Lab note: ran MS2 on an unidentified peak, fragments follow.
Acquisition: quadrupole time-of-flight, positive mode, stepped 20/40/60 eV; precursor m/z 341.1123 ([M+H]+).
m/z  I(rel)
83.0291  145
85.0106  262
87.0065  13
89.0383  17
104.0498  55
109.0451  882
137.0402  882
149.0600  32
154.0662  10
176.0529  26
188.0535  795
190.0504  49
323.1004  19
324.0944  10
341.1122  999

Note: [M+H]+ assumed; M = 341.1123 - 1.0073 = 340.1050 Da.
Candidate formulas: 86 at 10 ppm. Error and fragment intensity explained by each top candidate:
C19H17FN2OS +1.4 ppm, 98%
C16H18F2N2O2S -2.0 ppm, 100%
C16H15F3N2O3 +4.5 ppm, 100%
Coverage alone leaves C19H17FN2OS and C16H15F3N2O3 tied. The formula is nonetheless C19H17FN2OS (+1.4 ppm, RDBE 12).
So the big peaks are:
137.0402 C8H6FO+, loss of C11H12N2S
109.0451 C7H6F+, loss of C12H12N2OS; fluorobenzyl
104.0498 C7H6N+, loss of C12H12FNOS
Which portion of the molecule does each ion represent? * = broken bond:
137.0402 *C(=O)c1cc(C)cc(F)c1
109.0451 *c1cc(C)cc(F)c1
Conclusion: 3-fluoro-5-methyl-N-[2-(2-phenyl-1,3-thiazol-4-yl)ethyl]benzamide, C19H17FN2OS, c1(-c2ccccc2)nc(CCNC(=O)c2cc(C)cc(F)c2)cs1.
